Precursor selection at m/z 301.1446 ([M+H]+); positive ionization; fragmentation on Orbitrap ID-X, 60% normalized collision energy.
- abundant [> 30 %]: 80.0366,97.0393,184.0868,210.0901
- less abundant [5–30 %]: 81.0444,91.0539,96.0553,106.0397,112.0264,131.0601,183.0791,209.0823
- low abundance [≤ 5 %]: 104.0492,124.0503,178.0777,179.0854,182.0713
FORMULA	C19H16N4
FRAGMENTS	210.0901 C12H10N4+, 209.0823 C12H9N4+, 91.0539 C7H7+
NEUTRAL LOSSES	C7H8 (toluene) to 209.0823
GROUPS	benzene ring; imidazole; pyrimidine
SMILES	c1ccc(CNc2c(-c3ccccc3)nc3ncccn23)cc1
